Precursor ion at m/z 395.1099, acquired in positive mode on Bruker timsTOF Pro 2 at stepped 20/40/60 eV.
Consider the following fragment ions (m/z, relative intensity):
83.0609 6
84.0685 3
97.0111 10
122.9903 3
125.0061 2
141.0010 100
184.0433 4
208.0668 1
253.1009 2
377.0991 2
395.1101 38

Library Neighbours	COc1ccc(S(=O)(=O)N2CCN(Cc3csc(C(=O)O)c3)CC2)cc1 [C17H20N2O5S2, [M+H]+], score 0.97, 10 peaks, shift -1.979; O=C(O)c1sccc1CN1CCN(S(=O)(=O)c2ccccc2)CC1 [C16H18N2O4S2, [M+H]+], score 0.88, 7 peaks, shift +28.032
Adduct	[M+H]+
Neutral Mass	394.1021
Formula	C18H22N2O4S2
Smiles	Cc1ccc(S(=O)(=O)N2CCN(Cc3csc(C(=O)O)c3)CC2)cc1C
Name	4-{[4-(3,4-dimethylbenzenesulfonyl)piperazin-1-yl]methyl}thiophene-2-carboxylic acid
